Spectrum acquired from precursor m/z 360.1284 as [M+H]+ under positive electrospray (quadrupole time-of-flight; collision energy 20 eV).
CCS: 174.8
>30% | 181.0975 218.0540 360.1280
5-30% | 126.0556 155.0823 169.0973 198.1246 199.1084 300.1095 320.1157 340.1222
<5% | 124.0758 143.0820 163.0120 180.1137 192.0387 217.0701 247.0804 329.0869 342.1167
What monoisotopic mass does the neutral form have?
359.1205
What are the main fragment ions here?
320.1157 C14H15FN5O3+, 218.0540 C8H7F3N3O+, 181.0975 C9H13N2O2+
What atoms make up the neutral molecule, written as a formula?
C14H16F3N5O3
Ring/double-bond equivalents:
8
Write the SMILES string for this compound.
C1C(C(=O)NC)CC(=O)N1C1CN(C(=O)c2nc[nH]c2C(F)(F)F)C1
